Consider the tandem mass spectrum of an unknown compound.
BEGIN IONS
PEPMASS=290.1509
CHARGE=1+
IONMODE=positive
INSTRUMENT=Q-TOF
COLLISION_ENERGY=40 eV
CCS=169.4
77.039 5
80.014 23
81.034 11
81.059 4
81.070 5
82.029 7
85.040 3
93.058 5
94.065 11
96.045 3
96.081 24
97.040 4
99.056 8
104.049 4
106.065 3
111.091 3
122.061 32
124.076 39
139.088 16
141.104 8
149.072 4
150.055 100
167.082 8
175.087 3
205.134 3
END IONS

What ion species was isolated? [M+H]+. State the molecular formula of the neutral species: C15H19N3O3. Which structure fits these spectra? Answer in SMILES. O=C1NCC2C1CCCN2C(=O)c1onc2c1CCCC2. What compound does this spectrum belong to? (4aR,7aS)-1-(4,5,6,7-tetrahydro-2,1-benzoxazole-3-carbonyl)-octahydro-1H-pyrrolo[3,4-b]pyridin-5-one.
